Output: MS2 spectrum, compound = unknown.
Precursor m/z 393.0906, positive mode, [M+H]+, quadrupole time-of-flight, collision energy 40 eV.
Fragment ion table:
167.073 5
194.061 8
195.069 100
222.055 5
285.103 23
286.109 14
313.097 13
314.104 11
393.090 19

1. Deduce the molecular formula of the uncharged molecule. C21H16N2O4S
2. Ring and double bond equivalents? 15
3. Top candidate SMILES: CS(=O)(=O)c1ccccc1NC(=O)c1cc(-c2ccco2)nc2ccccc12
4. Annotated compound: 2-(furan-2-yl)-N-(2-methanesulfonylphenyl)quinoline-4-carboxamide
